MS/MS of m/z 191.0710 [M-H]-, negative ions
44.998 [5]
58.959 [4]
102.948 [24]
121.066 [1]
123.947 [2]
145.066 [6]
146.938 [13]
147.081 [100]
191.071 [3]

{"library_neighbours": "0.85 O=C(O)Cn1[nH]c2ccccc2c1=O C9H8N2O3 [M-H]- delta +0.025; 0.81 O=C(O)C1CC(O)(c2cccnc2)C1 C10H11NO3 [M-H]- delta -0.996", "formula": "C11H12O3", "fragments": "147.081 C10H11O-, 145.066 C10H9O-, 44.998 CHO2-", "groups": "carboxylic acid; benzene ring", "smiles": "Cc1cc2c(cc1C)C(C(=O)O)CO2", "name": "5,6-dimethyl-2,3-dihydro-1-benzofuran-3-carboxylic acid", "instrument": "Orbitrap ID-X", "collision_energy": "merged NCE 15/20/60"}
